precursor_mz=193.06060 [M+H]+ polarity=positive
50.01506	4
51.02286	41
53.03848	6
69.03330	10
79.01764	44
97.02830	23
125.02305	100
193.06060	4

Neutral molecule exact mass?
192.0535
Which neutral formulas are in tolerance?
C7H10F2N2S (+0.2 ppm), C9H8N2O3 (-0.9 ppm)
Formula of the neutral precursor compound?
C9H8N2O3
Deduce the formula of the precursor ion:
C9H9N2O3+
What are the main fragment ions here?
125.02305 C6H5O3+, 97.02830 C5H5O2+, 79.01764 C5H3O+, 69.03330 C4H5O+, 51.02286 C4H3+
Which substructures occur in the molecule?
carboxylic acid, furan, pyrazole
2D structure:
C(=O)(O)c1ccc(Cn2cccn2)o1
MS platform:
Orbitrap ID-X, MSn scans merged into one pseudo-MS2
CE:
stepped or merged NCE 15/20/40/60
